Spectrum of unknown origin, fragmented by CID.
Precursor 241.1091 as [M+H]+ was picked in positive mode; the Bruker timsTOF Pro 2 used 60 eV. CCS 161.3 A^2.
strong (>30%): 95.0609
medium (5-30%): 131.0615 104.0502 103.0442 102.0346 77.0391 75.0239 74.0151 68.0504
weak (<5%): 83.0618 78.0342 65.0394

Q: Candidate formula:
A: C13H12N4O
Q: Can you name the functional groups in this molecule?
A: amide; nitrile; benzene ring; pyrazole
Q: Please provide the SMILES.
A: Cc1cnn(CC(=O)Nc2ccc(C#N)cc2)c1
